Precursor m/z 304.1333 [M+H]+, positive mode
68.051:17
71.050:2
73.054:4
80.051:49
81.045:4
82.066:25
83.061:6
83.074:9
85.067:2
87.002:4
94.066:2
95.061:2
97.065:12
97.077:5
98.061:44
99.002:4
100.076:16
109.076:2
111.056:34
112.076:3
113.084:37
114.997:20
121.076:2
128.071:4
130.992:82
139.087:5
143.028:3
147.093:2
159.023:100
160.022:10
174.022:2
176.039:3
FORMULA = C12H21N3O4S
GROUPS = methoxy; sulfonamide; pyrrolidine; pyrazole
SMILES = CCn1nccc1S(=O)(=O)N1CC(OC)CC1COC
INSTRUMENT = Bruker timsTOF Pro 2
COLLISION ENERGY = 40 eV
CCS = 165.3
